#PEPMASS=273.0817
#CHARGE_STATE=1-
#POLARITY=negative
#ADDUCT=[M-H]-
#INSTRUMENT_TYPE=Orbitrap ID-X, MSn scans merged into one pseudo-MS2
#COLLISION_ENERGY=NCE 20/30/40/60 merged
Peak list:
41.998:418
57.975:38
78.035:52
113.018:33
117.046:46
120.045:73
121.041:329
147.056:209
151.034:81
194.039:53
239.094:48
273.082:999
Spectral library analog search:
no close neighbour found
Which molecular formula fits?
C13H14N4OS
Anyone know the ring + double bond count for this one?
9
Annotated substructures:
amide, pyridine, thiazole
Elucidated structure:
Nc1nc2c(s1)CC(NC(=O)c1ccncc1)CC2
